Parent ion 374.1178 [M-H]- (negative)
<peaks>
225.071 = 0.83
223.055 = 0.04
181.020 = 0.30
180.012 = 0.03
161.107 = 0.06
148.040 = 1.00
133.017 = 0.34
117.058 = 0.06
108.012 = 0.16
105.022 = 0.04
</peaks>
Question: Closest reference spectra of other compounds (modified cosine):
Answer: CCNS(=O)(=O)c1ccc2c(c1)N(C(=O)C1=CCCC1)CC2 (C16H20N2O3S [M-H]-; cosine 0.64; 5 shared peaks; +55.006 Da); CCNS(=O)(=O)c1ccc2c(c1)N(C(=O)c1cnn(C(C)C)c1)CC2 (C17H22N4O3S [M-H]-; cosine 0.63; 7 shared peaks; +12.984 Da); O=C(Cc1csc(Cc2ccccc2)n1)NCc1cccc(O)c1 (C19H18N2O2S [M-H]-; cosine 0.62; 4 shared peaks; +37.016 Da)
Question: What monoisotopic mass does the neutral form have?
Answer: 375.1253
Question: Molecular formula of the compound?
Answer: C18H21N3O4S
Question: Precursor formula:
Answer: C18H20N3O4S-
Question: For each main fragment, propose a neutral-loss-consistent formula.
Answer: 181.020 C8H7NO2S-; 148.040 C8H6NO2-; 133.017 C7H3NO2-
Question: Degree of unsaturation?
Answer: 10
Question: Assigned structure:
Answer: CCNS(=O)(=O)c1ccc2c(c1)N(C(=O)Cc1ccc(OC)cn1)CC2
Question: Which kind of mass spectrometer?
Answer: Bruker timsTOF Pro 2
Question: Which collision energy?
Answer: 40 eV
Question: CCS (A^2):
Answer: 193.4
